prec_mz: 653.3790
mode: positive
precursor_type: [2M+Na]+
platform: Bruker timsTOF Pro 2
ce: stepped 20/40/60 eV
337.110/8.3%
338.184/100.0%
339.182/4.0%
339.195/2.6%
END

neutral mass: 315.1947
formula: C18H25N3O2
rdbe: 8
